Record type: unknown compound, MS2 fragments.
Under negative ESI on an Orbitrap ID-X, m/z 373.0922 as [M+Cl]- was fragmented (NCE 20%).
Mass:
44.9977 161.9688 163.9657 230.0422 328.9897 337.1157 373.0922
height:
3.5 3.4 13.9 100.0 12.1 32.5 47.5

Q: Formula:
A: C17H17F3N2O2
Q: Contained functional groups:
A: alcohol; urea; benzene ring; trifluoromethyl
Q: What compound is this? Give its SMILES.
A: OC(CNC(=O)Nc1ccc(C)cc1)c1ccc(C(F)(F)F)cc1
